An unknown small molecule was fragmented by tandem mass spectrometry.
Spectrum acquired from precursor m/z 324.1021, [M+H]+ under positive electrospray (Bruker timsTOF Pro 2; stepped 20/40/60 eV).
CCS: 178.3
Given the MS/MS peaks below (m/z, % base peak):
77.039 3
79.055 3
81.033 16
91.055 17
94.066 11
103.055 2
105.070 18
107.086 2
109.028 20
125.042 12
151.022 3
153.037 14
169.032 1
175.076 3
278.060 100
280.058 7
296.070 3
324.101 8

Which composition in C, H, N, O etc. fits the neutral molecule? C14H17N3O4S
What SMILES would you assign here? CCOC(=O)c1cc(NS(=O)(=O)c2cc(C)ccc2C)[nH]n1
